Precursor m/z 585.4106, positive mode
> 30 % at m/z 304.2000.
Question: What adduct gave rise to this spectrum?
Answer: [2M+Na]+
Question: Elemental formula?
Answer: C15H27N3O2
Question: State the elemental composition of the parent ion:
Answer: C30H54N6NaO4+
Question: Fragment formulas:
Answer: 304.2000 C15H27N3NaO2+
Question: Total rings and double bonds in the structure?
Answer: 4
Question: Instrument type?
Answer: Bruker timsTOF Pro 2
Question: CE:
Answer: 20 eV
Question: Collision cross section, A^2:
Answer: 244.8
